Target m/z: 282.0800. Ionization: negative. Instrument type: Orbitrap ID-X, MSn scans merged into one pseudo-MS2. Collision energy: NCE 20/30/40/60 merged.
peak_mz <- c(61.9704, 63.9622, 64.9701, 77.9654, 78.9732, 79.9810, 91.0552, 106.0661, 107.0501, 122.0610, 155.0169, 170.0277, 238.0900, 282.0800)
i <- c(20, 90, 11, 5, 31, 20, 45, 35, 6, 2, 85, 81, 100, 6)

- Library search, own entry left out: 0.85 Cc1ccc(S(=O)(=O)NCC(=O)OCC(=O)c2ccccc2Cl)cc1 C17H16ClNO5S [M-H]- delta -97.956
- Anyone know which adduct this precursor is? [M-H]-
- Give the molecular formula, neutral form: C13H17NO4S
- Label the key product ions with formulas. 238.0900 C12H16NO2S-; 170.0277 C7H8NO2S-; 155.0169 C7H7O2S-; 91.0552 C7H7-; 63.9622 O2S-
- What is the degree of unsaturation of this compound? 6
- Candidate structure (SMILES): c1cc(S(=O)(=O)N2CCCC(C(=O)O)C2)ccc1C
